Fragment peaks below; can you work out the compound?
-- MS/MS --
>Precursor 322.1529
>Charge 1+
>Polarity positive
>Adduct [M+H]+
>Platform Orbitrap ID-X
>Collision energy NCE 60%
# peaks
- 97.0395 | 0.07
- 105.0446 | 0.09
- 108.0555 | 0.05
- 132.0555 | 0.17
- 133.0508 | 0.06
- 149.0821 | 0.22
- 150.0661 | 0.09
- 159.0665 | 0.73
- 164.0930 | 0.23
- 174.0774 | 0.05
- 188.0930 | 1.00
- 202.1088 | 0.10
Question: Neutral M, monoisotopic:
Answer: 321.1450
Question: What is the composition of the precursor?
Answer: C15H16N9+
Question: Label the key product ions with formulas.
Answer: 202.1088 C10H12N5+, 188.0930 C9H10N5+, 164.0930 C7H10N5+, 159.0665 C8H7N4+, 149.0821 C7H9N4+, 133.0508 C6H5N4+, 132.0555 C7H6N3+, 105.0446 C6H5N2+
Question: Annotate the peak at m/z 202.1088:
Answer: C10H12N5+
Question: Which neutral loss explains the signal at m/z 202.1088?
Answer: C5H4N4
Question: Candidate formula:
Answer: C15H15N9
Question: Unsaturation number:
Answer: 13
Question: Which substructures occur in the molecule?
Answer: aniline nitrogen; nitrile; imidazole; pyrimidine
Question: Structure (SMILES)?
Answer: CN(c1ncnc2c1ncn2C)C1CN(c2nccnc2C#N)C1
